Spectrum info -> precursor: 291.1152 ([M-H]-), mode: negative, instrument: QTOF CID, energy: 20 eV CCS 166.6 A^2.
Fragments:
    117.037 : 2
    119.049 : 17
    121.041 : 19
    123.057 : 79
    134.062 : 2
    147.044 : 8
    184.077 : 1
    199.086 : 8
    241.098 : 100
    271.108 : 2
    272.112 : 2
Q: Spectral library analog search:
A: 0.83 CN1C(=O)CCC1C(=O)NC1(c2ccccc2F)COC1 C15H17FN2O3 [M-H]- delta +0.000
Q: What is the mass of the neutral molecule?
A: 292.1223
Q: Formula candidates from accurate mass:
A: C15H17FN2O3 (+0.5 ppm), C8H17FN8OS (-1.8 ppm), C10H18ClFN6O (+3.5 ppm), C9H19F3N2O5 (-7.3 ppm); 31 CHNOPSFCl formulas within 10 ppm
Q: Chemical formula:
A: C15H17FN2O3
Q: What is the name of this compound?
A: N-[3-(2-fluorophenyl)oxetan-3-yl]-2-oxopiperidine-4-carboxamide
Q: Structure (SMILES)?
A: O=C1CC(C(=O)NC2(c3ccccc3F)COC2)CCN1
